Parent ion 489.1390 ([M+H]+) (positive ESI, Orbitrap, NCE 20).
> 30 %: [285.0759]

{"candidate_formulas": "C24H24O11 (-0.3 ppm), C25H26Cl2F4O (+4.2 ppm), C16H28F4O10S (-4.5 ppm); 221 CHNOPSFCl formulas within 5 ppm", "formula": "C24H24O11", "precursor_ion": "C24H25O11+", "fragments": "285.0759 C16H13O5+", "smiles": "COc1cc2c(=O)c(-c3ccc(O)cc3)coc2cc1OC1OC(COC(C)=O)C(O)C(O)C1O", "name": "6''-O-ACETYLGLYCITIN", "main_family": "Fabaceae"}
